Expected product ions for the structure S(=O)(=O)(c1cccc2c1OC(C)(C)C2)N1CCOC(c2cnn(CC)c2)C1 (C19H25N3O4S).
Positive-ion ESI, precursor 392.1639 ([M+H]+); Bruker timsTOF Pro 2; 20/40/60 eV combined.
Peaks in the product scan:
91.055,0.18|109.076,0.12|119.086,0.18|123.092,0.14|147.082,0.13|150.103,0.62|164.119,0.12|180.114,0.47|181.121,1.00|211.043,0.13|254.085,0.12|392.165,0.76
Collision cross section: 193.8
